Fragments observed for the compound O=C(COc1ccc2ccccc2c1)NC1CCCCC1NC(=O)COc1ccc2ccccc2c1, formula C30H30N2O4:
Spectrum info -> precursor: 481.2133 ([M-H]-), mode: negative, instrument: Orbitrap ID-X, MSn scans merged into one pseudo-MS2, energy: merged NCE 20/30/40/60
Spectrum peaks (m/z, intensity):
above 30% of base peak: [143.0501]
5-30%: [115.0554 142.0661 201.0548 239.1553 297.1605]
below 5%: [74.0247]
